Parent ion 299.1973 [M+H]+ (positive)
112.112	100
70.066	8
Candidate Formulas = C16H22N6 (-1.9 ppm), C15H26N2O4 (+2.6 ppm), C13H23FN6O (-5.7 ppm), C8H23FN8O3 (+7.7 ppm); 16 CHNOPSFCl formulas within 10 ppm
Formula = C15H26N2O4
Fragments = 112.112 C7H14N+, 70.066 C4H8N+
Groups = carboxylic acid; amide; methoxy; tertiary amine; piperidine; pyrrolidine
Smiles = COCC1(C(=O)O)CCCN1C(=O)CN1CCC(C)CC1
Instrument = Bruker timsTOF Pro 2
Collision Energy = 40 eV
Ccs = 168.8
